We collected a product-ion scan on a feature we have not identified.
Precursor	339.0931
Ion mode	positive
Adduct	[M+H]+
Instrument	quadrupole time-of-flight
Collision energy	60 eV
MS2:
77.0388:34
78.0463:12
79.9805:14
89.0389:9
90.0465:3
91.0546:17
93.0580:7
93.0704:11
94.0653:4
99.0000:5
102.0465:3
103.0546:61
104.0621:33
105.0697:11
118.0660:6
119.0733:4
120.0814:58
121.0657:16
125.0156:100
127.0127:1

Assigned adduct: [M+H]+. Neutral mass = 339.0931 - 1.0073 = 338.0858 Da.
Of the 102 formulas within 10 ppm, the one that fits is C16H19ClN2O2S (+0.7 ppm, RDBE 8).
Annotated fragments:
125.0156 C7H6Cl+, loss of C9H14N2O2S; chlorobenzyl
120.0814 C8H10N+, loss of C8H10ClNO2S
104.0621 C8H8+, loss of C8H12ClN2O2S
103.0546 C8H7+, loss of C8H13ClN2O2S
93.0704 C7H9+, loss of C9H11ClN2O2S
91.0546 C7H7+, loss of C9H13ClN2O2S; benzyl/tropylium
79.9805 H2NO2S+, loss of C16H18ClN
78.0463 C6H6+, loss of C10H14ClN2O2S
77.0388 C6H5+, loss of C10H15ClN2O2S; phenyl
Fragment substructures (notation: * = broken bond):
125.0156 *Cc1cccc(Cl)c1
120.0814 *c1cccc(CN(*)C)c1
104.0621 *c1ccc(C(*)C)cc1
103.0546 *c1ccc(C(*)C)cc1
The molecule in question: 4-(1-{[(3-chlorophenyl)methyl](methyl)amino}ethyl)benzene-1-sulfonamide (C16H19ClN2O2S), SMILES CC(c1ccc(S(N)(=O)=O)cc1)N(C)Cc1cccc(Cl)c1.
